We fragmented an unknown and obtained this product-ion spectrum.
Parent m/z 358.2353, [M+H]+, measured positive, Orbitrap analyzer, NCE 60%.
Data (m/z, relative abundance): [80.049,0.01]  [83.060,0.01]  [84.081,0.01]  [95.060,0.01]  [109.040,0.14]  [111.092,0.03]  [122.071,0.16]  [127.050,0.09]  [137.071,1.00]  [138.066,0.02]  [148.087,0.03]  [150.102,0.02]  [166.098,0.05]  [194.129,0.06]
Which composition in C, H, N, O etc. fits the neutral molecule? C18H27N7O. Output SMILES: CCn1nc(C)cc1C(=O)NCCCN1CCN(c2ncccn2)CC1.
